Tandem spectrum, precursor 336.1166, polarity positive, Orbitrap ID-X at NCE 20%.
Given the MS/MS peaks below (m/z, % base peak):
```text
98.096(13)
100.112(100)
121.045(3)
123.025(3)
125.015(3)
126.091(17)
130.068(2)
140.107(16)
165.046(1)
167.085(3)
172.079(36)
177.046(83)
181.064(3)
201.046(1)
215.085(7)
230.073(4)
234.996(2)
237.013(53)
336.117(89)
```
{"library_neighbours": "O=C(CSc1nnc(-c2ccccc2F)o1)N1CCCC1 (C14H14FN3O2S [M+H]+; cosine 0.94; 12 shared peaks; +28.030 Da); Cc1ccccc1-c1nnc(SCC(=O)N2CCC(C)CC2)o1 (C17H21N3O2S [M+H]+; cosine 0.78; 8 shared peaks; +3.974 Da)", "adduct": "[M+H]+", "neutral_mass": "335.1104", "formula": "C16H18FN3O2S", "smiles": "CC1CCCCN1C(=O)CSc1nnc(-c2ccc(F)cc2)o1"}
